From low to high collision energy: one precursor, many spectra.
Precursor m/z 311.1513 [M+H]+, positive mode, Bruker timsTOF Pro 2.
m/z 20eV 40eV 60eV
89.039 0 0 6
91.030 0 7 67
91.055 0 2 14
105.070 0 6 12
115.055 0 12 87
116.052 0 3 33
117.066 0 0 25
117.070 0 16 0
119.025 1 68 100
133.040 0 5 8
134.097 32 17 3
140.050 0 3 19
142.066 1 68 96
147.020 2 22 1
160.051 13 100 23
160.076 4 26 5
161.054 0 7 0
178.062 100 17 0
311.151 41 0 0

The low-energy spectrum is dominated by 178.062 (C8H8N3O2+), the high-energy spectrum by 119.025 (C6H3N2O+).
Give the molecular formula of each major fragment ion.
178.062 C8H8N3O2+, 160.076 C10H10NO+, 160.051 C8H6N3O+, 147.020 C7H3N2O2+, 142.066 C10H8N+, 140.050 C10H6N+, 134.097 C9H12N+, 119.025 C6H3N2O+
Formula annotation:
C17H18N4O2
2D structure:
CNC(=O)c1cccc(NC(=O)N2CCc3ccccc3C2)n1
Name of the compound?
N-[6-(methylcarbamoyl)pyridin-2-yl]-1,2,3,4-tetrahydroisoquinoline-2-carboxamide
